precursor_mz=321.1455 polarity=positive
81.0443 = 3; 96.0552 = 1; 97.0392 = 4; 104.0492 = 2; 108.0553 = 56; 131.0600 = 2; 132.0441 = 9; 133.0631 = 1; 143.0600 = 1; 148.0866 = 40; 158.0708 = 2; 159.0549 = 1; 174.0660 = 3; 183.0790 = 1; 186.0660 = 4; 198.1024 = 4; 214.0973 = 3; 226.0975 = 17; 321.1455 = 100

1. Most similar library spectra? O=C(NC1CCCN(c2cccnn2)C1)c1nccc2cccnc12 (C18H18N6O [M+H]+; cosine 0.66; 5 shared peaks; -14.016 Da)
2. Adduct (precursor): [M+H]+
3. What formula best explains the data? C17H16N6O
4. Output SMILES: O=c1ccc(-c2ccncc2)nn1CC1CN(c2ncccn2)C1
5. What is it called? 6-(pyridin-4-yl)-2-{[1-(pyrimidin-2-yl)azetidin-3-yl]methyl}-2,3-dihydropyridazin-3-one
6. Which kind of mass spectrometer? Orbitrap ID-X
7. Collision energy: NCE 20/45/60 merged
